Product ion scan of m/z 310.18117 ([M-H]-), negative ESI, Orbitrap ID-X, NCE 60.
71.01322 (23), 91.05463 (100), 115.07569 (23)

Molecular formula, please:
C20H25NO2
Determine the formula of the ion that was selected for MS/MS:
C20H24NO2-
Assign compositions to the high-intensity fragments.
91.05463 C7H7-, 71.01322 C3H3O2-
What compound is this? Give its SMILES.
CC(C)CC(C(=O)O)N(Cc1ccccc1)Cc1ccccc1
Chemical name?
N,N-dibenzylleucine
